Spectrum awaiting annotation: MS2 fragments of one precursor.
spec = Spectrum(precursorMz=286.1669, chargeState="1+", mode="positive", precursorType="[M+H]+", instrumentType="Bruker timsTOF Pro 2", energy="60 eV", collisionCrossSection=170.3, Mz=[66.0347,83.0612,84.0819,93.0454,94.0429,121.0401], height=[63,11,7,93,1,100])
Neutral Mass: 285.1590
Precursor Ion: C15H20N5O+
Fragments: 121.0401 C6H5N2O+; 93.0454 C5H5N2+; 66.0347 C4H4N+
Diagnostic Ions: 84.0819 = tetrahydropyridinium (piperidine type)
Formula: C15H19N5O
Rdbe: 9
Groups: amide; piperidine; imidazole; pyrimidine
Smiles: Cc1ncncc1C(=O)N1CCCC(n2ccnc2C)C1
